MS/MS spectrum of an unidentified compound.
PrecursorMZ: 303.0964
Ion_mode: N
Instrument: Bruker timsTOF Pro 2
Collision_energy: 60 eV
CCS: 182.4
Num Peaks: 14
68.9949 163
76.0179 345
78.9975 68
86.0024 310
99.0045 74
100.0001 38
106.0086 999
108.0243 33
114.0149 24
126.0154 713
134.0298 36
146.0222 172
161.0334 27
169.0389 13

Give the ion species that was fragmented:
[M-H]-
So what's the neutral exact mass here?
304.1035
Molecular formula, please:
C13H15F3N2O3
Substructures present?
carboxylic acid; amide; pyridine; trifluoromethyl
Molecular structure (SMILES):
O=C(NC(C(=O)O)C(C)CC)c1ccc(C(F)(F)F)cn1
